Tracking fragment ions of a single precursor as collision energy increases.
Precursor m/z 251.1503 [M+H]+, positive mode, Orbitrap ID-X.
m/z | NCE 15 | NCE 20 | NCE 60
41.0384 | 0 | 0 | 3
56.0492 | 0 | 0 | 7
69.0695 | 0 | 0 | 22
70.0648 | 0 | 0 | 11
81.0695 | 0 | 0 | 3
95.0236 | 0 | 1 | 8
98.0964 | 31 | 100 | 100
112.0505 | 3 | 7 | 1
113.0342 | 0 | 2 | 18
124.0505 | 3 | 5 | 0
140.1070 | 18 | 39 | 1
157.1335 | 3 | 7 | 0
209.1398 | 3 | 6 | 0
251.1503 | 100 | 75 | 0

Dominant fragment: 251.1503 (C12H19N4O2+) at low energy, 98.0964 (C6H12N+) at high energy.
Q: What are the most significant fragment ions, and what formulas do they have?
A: 140.1070 C8H14NO+, 98.0964 C6H12N+, 70.0648 C4H8N+, 69.0695 C5H9+
Q: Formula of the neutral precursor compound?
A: C12H18N4O2
Q: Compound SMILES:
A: CC(=O)N1CCC(NC(=O)c2cnc[nH]2)C(C)C1
